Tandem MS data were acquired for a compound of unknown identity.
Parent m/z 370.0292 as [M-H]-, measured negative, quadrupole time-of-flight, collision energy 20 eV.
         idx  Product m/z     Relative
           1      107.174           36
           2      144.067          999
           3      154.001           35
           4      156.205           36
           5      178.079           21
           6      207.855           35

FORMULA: C15H18BrNO5
SMILES: O=C(O)CC1CN(C(=O)Cc2cc(Br)ccc2OC)CCO1
